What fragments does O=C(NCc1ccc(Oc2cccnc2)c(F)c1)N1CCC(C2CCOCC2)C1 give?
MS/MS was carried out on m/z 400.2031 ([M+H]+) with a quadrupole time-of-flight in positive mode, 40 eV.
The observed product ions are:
- STRONG (> 30 %): 156.1394 [C9H18NO+] 202.0670 [C12H9FNO+]
- MEDIUM (5–30 %): 182.1185 190.0670 [C11H9FNO+] 245.0725 [C13H10FN2O2+]
- WEAK (≤ 5 %): 93.0705 95.0863 [C7H11+] 109.1018 [C8H13+] 174.0725 [C11H9FN+] 400.2054 [C22H27FN3O3+]
Collision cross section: 186.6
